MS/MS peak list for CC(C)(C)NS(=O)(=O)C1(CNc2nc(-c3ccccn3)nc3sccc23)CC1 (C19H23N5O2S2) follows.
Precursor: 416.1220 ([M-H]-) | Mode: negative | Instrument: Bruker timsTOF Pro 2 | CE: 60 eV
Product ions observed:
63.963 / 972 = O2S-, 79.980 / 51 = H2NO2S-, 105.002 / 35 = C3H5O2S-, 120.013 / 375 = C3H6NO2S-, 136.044 / 999 = C4H10NO2S-, 160.044 / 100 = C6H10NO2S-, 176.076 / 149 = C7H14NO2S-, 227.039 / 304 = C11H7N4S-
CCS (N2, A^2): 201.1
